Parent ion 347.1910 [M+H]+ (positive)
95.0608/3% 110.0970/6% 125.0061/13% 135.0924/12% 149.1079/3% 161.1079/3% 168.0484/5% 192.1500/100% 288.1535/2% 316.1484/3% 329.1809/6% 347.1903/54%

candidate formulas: C14H29ClF2N2O3 (+0.7 ppm), C13H29F2N2O4P (+1.2 ppm), C18H26N4OS (+2.9 ppm), C17H30O5S (+6.7 ppm); 38 CHNOPSFCl formulas within 10 ppm
formula: C18H26N4OS
precursor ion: C18H27N4OS+
smiles: Cc1ccc(C(=O)N(C)CC2CCCN(C)C2c2cnn(C)c2)s1
name: N,5-dimethyl-N-{[(2R,3S)-1-methyl-2-(1-methyl-1H-pyrazol-4-yl)piperidin-3-yl]methyl}thiophene-2-carboxamide
instrument: Bruker timsTOF Pro 2
collision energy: 20 eV
ccs: 183.0
